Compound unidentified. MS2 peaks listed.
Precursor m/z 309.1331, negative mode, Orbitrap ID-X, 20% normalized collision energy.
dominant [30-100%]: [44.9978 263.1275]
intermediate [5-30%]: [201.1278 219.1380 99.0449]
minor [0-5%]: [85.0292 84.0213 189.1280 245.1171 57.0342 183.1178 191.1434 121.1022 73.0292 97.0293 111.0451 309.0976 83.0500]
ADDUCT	[M+HCOO]-
FORMULA	C15H20O4
SMILES	CC1=CC2OC(=O)C(=C)C2C(O)CC(CO)=CCC1
NAME	(6Z,10E)-4-hydroxy-6-(hydroxymethyl)-10-methyl-3-methylidene-3a,4,5,8,9,11a-hexahydrocyclodeca[b]furan-2-one
